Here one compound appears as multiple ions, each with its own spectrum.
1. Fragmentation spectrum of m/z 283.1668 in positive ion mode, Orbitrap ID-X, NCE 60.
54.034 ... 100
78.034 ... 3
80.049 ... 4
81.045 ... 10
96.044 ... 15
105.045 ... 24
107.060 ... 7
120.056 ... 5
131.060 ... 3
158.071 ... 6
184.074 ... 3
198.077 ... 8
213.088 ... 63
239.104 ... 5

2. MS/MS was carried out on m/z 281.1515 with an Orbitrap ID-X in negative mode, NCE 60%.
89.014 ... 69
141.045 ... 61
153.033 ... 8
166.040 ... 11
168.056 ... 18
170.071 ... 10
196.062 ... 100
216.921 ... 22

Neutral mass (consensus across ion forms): 282.1595 from 283.1668 as [M+H]+, 282.1588 from 281.1515 as [M-H]-
Formula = C15H18N6
Fragments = from the [M-H]- precursor, 196.062 C10H6N5-
Smiles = CCC(CC)Nc1ccc2nnc(-c3ccccn3)n2n1
